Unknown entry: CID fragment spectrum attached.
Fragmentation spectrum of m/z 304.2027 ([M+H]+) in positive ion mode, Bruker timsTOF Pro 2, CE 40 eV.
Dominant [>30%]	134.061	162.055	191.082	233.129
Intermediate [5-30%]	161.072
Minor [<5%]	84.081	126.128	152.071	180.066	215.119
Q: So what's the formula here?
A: C17H25N3O2
Q: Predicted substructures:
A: amide; tertiary amine; pyridine; pyrrolidine
Q: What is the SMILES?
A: CC(CNC(=O)c1cc2c(cn1)OCCC2)CN1CCCC1
